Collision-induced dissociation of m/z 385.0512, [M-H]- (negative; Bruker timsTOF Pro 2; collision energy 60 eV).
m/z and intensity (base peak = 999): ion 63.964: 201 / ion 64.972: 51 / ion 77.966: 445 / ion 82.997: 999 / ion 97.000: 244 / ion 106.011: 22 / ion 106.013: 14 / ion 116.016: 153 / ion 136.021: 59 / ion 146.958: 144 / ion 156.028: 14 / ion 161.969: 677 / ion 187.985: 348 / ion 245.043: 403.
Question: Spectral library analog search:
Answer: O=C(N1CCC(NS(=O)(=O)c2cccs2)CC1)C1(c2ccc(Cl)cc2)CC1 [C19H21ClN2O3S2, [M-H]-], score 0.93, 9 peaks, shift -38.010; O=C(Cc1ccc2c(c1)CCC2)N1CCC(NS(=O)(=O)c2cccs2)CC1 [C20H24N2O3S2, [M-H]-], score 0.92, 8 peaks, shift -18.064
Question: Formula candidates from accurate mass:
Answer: C13H17F3N2O4S2 (+0.8 ppm), C11H18Cl2FN6O2P (-1.3 ppm), C11H18ClF3O9 (-1.7 ppm); 216 CHNOPSFCl formulas within 10 ppm
Question: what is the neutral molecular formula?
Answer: C13H17F3N2O4S2
Question: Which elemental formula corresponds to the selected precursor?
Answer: C13H16F3N2O4S2-
Question: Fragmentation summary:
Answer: 187.985 C6H6NO2S2-; 146.958 C4H3O2S2-; 136.021 C4H4F2NO2-; 77.966 NO2S-; 63.964 O2S-
Question: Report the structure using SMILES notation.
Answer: O=C(COCC(F)(F)F)N1CCC(NS(=O)(=O)c2cccs2)CC1
